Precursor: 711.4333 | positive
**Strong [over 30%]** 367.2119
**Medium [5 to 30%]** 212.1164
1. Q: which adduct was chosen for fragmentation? [2M+Na]+
2. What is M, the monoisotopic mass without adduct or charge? 344.2212
3. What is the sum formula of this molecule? C19H28N4O2
4. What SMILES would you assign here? C(C)C(NC(=O)NCCc1nc2ccccc2n1CC)C1CCCO1
5. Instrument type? Bruker timsTOF Pro 2
6. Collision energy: 40 eV
7. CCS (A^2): 265.2
